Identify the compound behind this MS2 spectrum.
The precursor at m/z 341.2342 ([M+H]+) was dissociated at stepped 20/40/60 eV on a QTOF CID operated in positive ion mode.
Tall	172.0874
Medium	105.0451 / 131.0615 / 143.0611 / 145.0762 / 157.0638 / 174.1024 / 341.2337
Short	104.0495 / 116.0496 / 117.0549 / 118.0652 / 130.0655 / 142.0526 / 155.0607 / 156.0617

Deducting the [M+H]+ adduct from the precursor gives 341.2342 - 1.0073 = 340.2269 Da.
Tolerance 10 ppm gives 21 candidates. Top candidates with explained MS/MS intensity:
C20H28N4O +1.8 ppm, 88%
C10H26F2N10O +3.0 ppm, 17%
C13H25FN10 +6.3 ppm, 27%
Highest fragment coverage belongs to C20H28N4O, which deviates by +1.8 ppm and has RDBE 9.
Product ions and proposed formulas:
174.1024 C10H12N3+, loss of C10H17NO
172.0874 C10H10N3+, loss of C10H19NO
155.0607 C10H7N2+, loss of C10H22N2O
143.0611 C9H7N2+, loss of C11H22N2O
142.0526 C9H6N2+, loss of C11H23N2O
105.0451 C6H5N2+, loss of C14H24N2O
Correct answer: CCOC1CC(NCc2cn(C)nc2-c2cccnc2)C12CCCC2 with formula C20H28N4O
Caveat: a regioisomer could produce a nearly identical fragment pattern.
